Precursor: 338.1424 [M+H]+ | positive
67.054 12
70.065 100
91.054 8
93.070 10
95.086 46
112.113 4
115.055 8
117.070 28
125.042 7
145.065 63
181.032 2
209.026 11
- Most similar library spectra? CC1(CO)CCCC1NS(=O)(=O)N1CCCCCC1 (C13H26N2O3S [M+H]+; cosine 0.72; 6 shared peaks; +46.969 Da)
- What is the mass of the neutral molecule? 337.1348
- Possible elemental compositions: C17H23NO4S (+1.0 ppm), C18H19N5S (-2.9 ppm), C16H26Cl2FNO (-7.2 ppm); 49 CHNOPSFCl formulas within 10 ppm
- Which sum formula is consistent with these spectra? C17H23NO4S
- Main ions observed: 145.065 C10H9O+, 95.086 C7H11+, 70.065 C4H8N+
- Fingerprint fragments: 91.054 = benzyl/tropylium, 70.065 = pyrrolinium (proline/pyrrolidine immonium)
- Substructures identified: amide; sulfone; alcohol; benzene ring; pyrrolidine
- Inferred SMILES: Cc1ccc2c(c1)CC(C(=O)N1CCCC1CC(C)O)S2(=O)=O
- Instrument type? Bruker timsTOF Pro 2
- CE: 40 eV
- CCS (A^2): 177.0
